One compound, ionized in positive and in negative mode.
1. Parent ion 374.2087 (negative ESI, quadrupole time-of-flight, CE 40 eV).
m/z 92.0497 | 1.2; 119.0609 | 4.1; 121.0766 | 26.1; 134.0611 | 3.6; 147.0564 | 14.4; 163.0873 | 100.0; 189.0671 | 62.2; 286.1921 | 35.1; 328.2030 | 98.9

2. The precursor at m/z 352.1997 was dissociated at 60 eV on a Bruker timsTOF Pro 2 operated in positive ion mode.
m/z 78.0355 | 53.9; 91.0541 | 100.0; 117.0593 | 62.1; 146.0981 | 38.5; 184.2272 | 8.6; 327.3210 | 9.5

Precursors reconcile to 329.2105 from 374.2087 as [M+HCOO]-; 329.2105 from 352.1997 as [M+Na]+.
Neutral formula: C19H27N3O2. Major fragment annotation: from the [M+Na]+ precursor, 146.0981 C10H12N+; 117.0593 C8H7N+; 91.0541 C7H7+; 78.0355 C5H4N+. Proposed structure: CC(=O)Nc1cccc(CNC(=O)NC(C)C2CC3CCC2C3)c1. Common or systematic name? N-[3-({[(1-{bicyclo[2.2.1]heptan-2-yl}ethyl)carbamoyl]amino}methyl)phenyl]acetamide.
